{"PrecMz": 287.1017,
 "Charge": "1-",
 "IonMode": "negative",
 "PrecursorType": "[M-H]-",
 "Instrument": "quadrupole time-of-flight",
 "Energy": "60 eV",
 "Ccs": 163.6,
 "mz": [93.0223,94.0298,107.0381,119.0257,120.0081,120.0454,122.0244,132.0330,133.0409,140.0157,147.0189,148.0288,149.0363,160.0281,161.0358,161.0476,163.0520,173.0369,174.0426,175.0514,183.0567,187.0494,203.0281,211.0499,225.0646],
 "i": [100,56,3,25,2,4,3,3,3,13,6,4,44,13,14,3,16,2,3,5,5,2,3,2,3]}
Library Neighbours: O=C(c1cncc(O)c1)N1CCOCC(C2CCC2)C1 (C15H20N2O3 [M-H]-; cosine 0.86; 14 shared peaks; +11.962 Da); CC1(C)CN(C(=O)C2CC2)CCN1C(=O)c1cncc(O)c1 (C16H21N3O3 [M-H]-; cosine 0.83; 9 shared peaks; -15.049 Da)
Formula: C13H15F3N2O2
Groups: amide, pyridine, pyrrolidine, trifluoromethyl
Smiles: CC1(C)C(C(F)(F)F)CCN1C(=O)c1cncc(O)c1
